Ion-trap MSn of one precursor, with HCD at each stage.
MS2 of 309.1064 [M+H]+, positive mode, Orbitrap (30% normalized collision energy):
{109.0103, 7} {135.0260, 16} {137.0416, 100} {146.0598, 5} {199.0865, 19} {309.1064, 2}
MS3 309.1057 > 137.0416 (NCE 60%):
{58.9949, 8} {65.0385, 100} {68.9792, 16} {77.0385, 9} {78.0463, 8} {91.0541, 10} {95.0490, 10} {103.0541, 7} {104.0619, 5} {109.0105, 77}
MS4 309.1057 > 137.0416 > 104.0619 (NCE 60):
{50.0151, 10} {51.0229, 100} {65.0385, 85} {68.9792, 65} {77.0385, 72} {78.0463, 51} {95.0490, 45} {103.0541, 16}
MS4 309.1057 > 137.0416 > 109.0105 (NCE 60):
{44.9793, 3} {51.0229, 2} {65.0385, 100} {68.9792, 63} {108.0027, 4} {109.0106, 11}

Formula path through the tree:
C18H17N2OS+ -(C10H8N2O)-> C8H9S+ -(HS)-> C8H8+
C18H17N2OS+ -(C10H8N2O)-> C8H9S+ -(C2H4)-> C6H5S+
{"formula": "C18H16N2OS", "smiles": "O=C(NCCSc1ccccc1)c1ccc2ccccc2n1"}
